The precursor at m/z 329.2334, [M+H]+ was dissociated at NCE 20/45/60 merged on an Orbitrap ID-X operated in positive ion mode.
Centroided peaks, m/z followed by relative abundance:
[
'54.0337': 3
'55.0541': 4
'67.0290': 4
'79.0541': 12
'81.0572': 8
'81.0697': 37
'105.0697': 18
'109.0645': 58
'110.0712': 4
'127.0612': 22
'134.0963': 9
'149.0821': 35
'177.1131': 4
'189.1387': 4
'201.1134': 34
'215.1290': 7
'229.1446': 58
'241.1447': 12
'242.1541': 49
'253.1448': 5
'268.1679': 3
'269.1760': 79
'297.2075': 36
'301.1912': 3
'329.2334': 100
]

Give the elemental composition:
C19H28N4O
Structure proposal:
CCn1c(Cc2ccccc2C)nnc1N1CCCC(C)(OC)C1
